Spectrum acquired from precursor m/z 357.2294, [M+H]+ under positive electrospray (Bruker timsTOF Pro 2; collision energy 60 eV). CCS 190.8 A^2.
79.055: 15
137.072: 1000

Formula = C20H28N4O2
Fragments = 137.072 C7H9N2O+
Smiles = CCN1CCOC(CNC(=O)c2c(C)nn(C)c2C)C1c1ccccc1
